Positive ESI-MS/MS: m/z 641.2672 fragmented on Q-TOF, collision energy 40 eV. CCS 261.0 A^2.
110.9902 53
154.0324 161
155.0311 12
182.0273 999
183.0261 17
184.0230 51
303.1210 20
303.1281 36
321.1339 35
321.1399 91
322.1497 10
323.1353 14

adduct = [2M+H]+
formula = C15H20N4O2S
smiles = CN(CC(=O)Nc1cc(C(C)(C)C)n[nH]1)C(=O)c1cccs1
